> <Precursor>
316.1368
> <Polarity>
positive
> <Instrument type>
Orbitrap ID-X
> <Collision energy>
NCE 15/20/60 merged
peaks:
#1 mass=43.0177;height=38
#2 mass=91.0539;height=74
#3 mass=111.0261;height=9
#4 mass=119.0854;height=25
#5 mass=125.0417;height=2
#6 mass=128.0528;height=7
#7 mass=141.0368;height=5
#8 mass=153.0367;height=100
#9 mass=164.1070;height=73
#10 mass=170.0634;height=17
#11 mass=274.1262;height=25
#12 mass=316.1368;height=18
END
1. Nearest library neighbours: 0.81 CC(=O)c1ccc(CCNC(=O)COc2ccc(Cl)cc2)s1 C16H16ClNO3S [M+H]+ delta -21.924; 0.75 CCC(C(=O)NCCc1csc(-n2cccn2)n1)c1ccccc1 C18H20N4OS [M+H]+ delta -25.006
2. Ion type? [M+H]+
3. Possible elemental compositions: C12H20F3NO5 (+0.5 ppm), C18H21NO2S (+0.7 ppm), C10H17N7O5 (+1.3 ppm), C13H22ClN5S (+3.4 ppm), C13H21F4NOS (+4.8 ppm); 18 CHNOPSFCl formulas within 5 ppm
4. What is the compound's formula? C18H21NO2S
5. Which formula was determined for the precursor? C18H22NO2S+
6. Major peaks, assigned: 164.1070 C10H14NO+; 153.0367 C8H9OS+; 119.0854 C9H11+; 91.0539 C7H7+; 43.0177 C2H3O+
7. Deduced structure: CCC(C(=O)NCCc1ccc(C(C)=O)s1)c1ccccc1
